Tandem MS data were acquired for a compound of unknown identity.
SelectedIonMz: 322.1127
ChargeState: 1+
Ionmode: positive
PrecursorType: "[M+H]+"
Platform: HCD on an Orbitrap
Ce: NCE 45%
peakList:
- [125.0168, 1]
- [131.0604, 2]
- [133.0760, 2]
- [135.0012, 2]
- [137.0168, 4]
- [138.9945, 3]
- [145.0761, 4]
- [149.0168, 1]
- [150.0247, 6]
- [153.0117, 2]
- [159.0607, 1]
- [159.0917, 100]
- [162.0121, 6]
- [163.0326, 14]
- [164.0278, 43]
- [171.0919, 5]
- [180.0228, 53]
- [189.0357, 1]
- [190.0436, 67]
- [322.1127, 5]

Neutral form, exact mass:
321.1048
Calculated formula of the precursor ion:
C17H16N5S+
Top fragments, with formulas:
190.0436 C9H8N3S+; 171.0919 C11H11N2+; 164.0278 C7H6N3S+; 163.0326 C8H7N2S+; 162.0121 C7H4N3S+; 159.0917 C10H11N2+; 145.0761 C9H9N2+; 137.0168 C6H5N2S+
Which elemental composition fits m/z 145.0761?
C9H9N2+
The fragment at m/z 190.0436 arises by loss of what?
C8H8N2
What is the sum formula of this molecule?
C17H15N5S
Index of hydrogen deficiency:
13
Functional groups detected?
benzene ring, pyridine, imidazole, thiazole
Inferred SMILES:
N1(c2nc3cnccc3s2)CC(n2c(C)nc3ccccc32)C1
